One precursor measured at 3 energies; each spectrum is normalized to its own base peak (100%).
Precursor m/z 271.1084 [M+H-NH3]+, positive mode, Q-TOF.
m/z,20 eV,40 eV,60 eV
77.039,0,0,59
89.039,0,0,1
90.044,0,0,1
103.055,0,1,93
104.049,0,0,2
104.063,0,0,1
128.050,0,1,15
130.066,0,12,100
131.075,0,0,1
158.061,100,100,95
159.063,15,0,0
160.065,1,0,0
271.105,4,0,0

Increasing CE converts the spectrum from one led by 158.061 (C10H8NO+) to one led by 130.066 (C9H8N+).
1. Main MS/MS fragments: 158.061 C10H8NO+; 130.066 C9H8N+; 128.050 C9H6N+; 77.039 C6H5+
2. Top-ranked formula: C15H17N3O3
3. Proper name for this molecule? 4-(1-methyl-1H-indole-3-carbonyl)morpholine-3-carboxamide
4. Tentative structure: Cn1cc(C(=O)N2CCOCC2C(N)=O)c2ccccc21
